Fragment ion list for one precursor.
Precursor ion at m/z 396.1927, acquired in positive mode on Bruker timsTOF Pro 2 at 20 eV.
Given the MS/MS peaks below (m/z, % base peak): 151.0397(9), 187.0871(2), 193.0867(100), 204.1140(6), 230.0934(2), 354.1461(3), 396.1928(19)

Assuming [M+H]+, what neutral mass results? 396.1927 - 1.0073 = 395.1854 Da.
Taking C22H25N3O4 from the 81 candidates at 10 ppm (+2.3 ppm error, RDBE 12).
Major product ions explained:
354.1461 C19H20N3O4+, loss of propene (C3H6)
204.1140 C11H14N3O+, loss of C11H12O3
193.0867 C11H13O3+, loss of C11H13N3O
151.0397 C8H7O3+, loss of C14H19N3O
Candidate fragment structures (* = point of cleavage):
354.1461 *Oc1cc(OC)ccc1C(=O)NC(C)Cn1ncc2ccccc2c1=O
204.1140 *NC(C)Cn1ncc2ccccc2c1=O
193.0867 *C(=O)c1ccc(OC)cc1OC(C)C
151.0397 *Oc1cc(OC)ccc1C(*)=O
Solution: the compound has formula C22H25N3O4 and SMILES COc1ccc(C(=O)NC(C)Cn2ncc3ccccc3c2=O)c(OC(C)C)c1.
